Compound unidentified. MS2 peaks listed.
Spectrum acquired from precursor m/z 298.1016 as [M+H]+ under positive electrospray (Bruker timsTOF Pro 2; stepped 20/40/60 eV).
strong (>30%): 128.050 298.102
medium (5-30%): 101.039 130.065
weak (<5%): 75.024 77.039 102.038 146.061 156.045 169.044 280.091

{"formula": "C16H15N3OS", "smiles": "CCc1nc(NC(=O)c2ccc3ccccc3n2)sc1C"}
